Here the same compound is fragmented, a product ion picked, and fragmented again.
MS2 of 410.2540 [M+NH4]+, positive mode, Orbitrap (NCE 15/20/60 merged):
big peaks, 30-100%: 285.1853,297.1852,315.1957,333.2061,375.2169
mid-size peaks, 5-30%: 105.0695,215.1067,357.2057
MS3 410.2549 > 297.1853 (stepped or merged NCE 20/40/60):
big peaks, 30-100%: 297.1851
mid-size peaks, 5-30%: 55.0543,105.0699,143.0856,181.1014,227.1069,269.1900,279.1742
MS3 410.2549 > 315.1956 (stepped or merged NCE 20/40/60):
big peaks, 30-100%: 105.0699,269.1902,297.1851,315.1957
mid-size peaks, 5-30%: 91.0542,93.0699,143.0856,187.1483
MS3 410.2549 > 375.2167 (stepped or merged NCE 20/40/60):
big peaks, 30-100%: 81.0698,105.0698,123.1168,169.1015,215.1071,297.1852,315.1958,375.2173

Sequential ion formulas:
C22H36NO6+ -(C2H11NO4)-> C20H25O2+
C22H36NO6+ -(C2H9NO3)-> C20H27O3+
C22H36NO6+ -(H5NO)-> C22H31O5+
{"formula": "C22H32O6", "class": "Prenol lipids / Diterpenoids", "smiles": "C(=O)C1=CC(O)C2C(C)(C)CCCC2(C)C1CCC(=CC(=O)O)COC(C)=O", "reported_from": "Acritopappus confertus"}
